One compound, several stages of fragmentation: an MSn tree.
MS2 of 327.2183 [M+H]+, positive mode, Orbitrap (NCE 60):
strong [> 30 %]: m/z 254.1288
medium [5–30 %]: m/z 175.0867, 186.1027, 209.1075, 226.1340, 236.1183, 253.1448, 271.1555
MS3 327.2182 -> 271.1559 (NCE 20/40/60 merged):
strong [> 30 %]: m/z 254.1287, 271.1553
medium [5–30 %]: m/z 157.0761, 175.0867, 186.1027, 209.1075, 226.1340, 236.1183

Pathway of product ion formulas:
C19H27N4O+ -(C4H8)-> C15H19N4O+
FORMULA: C19H26N4O
SMILES: Cc1cc(C)c2ccc(N3CCC(C(=O)NC(C)(C)C)C3)nc2n1
NAME: N-tert-butyl-1-(5,7-dimethyl-1,8-naphthyridin-2-yl)pyrrolidine-3-carboxamide
